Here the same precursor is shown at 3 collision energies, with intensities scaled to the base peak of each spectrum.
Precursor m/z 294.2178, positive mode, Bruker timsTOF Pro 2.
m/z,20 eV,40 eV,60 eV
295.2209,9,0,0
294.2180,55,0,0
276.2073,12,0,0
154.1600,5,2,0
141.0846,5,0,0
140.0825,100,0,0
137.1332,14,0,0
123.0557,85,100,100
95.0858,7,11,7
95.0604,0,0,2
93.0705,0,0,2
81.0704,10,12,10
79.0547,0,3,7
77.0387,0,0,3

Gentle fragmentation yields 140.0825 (C6H10N3O+) as the main ion, while stronger fragmentation makes 123.0557 (C6H7N2O+) the main ion.
Q: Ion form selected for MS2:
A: [M+H]+
Q: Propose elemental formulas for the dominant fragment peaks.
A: 276.2073 C16H26N3O+, 140.0825 C6H10N3O+, 137.1332 C10H17+, 123.0557 C6H7N2O+, 95.0858 C7H11+, 81.0704 C6H9+
Q: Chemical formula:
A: C16H27N3O2
Q: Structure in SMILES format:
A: Cc1[nH]nc(C(=O)NC(C(C)C)C2(CO)CCCC2)c1C
